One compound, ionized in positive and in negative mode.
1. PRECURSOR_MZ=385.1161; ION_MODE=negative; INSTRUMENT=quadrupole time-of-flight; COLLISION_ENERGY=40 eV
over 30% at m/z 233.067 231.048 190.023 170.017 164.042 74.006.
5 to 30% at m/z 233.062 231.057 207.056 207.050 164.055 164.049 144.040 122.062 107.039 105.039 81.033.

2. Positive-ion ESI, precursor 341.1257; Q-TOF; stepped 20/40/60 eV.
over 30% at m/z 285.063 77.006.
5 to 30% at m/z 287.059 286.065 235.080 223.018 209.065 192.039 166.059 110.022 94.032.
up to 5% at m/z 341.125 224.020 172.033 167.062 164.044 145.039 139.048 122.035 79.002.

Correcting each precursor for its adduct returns 340.1179 from 385.1161 as [M+HCOO]-, 340.1184 from 341.1257 as [M+H]+.
formula	C12H19F3N4O2S
fragments	from the [M+HCOO]- precursor, 190.023 C6H3F3N3O-, 170.017 C6H2F2N3O-, 164.042 C5H5F3N3-, 105.039 C4H9OS-, 74.006 C2H4NS-
smiles	FC(F)(F)Cn1cc(NC(=O)NCCS(=O)C(C)(C)C)cn1
